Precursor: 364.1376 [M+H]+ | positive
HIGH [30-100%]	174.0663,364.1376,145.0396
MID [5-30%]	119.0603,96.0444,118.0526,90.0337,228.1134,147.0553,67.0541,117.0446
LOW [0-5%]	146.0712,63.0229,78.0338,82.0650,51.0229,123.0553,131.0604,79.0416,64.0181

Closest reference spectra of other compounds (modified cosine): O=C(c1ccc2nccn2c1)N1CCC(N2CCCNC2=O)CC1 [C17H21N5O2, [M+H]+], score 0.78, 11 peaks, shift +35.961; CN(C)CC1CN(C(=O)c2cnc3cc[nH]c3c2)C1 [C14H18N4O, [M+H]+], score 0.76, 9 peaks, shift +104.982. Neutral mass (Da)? 363.1307. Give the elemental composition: C17H16F3N5O. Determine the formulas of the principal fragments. 174.0663 C9H8N3O+, 145.0396 C8H5N2O+, 119.0603 C7H7N2+, 96.0444 C5H6NO+, 90.0337 C6H4N+. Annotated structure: O=C(c1cnc2ccccn12)N1CCC(n2ccc(C(F)(F)F)n2)CC1. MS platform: Orbitrap ID-X, MSn scans merged into one pseudo-MS2. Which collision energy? stepped or merged NCE 20/40/45/60.
